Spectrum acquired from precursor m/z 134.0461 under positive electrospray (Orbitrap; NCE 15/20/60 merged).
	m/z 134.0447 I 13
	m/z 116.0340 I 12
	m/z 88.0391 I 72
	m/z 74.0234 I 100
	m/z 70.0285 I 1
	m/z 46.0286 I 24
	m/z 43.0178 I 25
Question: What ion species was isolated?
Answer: [M+H-H2O]+
Question: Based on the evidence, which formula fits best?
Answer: C5H5N5O
